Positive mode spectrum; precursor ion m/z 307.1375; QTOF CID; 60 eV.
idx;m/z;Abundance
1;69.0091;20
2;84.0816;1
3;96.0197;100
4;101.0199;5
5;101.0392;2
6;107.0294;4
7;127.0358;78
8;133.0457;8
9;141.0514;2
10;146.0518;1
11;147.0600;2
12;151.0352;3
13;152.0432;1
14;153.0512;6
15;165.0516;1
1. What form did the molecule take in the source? [M+H]+
2. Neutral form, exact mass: 306.1292
3. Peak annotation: 153.0512 C9H7F2+, 151.0352 C9H5F2+, 127.0358 C7H5F2+, 107.0294 C7H4F+, 96.0197 C3H2N3O+
4. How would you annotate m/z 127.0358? C7H5F2+
5. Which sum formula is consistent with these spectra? C15H16F2N4O
6. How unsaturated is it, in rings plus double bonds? 9
7. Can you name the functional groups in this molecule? amide, benzene ring, piperidine, aryl fluoride
8. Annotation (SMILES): O=C(c1nc[nH]n1)N1CCC(Cc2ccc(F)c(F)c2)CC1
9. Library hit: 4-[(3,4-difluorophenyl)methyl]-1-(1H-1,2,4-triazole-3-carbonyl)piperidine
